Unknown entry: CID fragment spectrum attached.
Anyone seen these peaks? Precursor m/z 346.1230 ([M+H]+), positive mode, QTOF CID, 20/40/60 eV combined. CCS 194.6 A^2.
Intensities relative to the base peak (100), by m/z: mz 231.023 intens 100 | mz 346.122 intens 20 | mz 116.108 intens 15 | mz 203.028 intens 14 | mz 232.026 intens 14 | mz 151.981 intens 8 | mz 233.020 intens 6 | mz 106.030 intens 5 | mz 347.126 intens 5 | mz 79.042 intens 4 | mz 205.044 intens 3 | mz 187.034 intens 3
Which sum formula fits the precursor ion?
C17H20N3O3S+
What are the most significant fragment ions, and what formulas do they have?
231.023 C11H7N2O2S+; 203.028 C10H7N2OS+; 151.981 C6H2NO2S+; 116.108 C6H14NO+; 106.030 C6H4NO+
Mass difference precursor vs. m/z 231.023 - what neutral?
C6H13NO
MolecularFormula:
C17H19N3O3S
double_bond_equivalents:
10
Please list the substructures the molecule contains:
amide, pyridine, thiophene
Molecule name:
N-(2-{[(oxan-2-yl)methyl]carbamoyl}thiophen-3-yl)pyridine-4-carboxamide
Give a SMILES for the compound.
O=C(Nc1ccsc1C(=O)NCC1CCCCO1)c1ccncc1
